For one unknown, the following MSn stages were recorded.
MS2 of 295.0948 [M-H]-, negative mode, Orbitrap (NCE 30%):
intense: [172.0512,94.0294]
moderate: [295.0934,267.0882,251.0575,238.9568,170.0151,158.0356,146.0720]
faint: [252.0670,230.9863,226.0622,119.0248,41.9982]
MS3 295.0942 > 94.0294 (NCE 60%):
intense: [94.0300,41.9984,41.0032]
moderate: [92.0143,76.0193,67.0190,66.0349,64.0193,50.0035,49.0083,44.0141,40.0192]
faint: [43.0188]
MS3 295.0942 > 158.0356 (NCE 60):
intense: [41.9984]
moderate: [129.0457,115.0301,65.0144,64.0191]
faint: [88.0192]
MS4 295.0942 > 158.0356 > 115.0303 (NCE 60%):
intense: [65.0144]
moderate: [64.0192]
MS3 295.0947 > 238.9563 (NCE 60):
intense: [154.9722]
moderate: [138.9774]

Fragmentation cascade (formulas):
C14H11N6O2- -(C9H7N5O)-> C5H4NO-
{"formula": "C14H12N6O2", "smiles": "c1(C)nnnn1-c1cccc(NC(=O)c2ccc(=O)[nH]c2)c1"}
